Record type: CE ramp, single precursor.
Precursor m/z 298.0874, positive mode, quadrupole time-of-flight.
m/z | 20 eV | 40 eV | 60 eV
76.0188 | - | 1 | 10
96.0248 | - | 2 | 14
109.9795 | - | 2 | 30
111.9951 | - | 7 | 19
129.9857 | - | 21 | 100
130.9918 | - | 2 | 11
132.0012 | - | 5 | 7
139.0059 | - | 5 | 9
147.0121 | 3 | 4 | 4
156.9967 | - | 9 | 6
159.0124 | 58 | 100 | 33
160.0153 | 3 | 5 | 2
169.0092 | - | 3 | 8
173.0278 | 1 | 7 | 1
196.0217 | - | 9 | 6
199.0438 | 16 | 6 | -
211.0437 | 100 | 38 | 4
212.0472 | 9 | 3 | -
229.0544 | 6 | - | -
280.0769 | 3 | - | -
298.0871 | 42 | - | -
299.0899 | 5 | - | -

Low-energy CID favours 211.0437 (C10H9ClFN2+), whereas high-energy CID favours 129.9857 (C5H2ClFN+).
adduct	[M+H]+
fragments	211.0437 C10H9ClFN2+; 199.0438 C9H9ClFN2+; 159.0124 C6H5ClFN2+; 129.9857 C5H2ClFN+; 111.9951 C5H3ClN+; 109.9795 C5HClN+; 96.0248 C5H3FN+
formula	C12H13ClFN5O
smiles	Fc1cc(Cl)cnc1N1CCC(O)(Cn2ccnn2)C1
